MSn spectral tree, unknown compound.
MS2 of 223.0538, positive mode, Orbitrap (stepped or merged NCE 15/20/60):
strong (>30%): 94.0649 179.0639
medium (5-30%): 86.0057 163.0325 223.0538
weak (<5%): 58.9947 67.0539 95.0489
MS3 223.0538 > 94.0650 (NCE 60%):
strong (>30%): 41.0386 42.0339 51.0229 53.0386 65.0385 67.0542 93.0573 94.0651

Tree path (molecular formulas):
C10H11N2O2S+ -(C4H3NO2S)-> C6H8N+
Adduct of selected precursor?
[M+H]+
What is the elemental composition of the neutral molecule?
C10H10N2O2S
Give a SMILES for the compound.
Cc1cc(C(=O)O)c(C)n1-c1nccs1
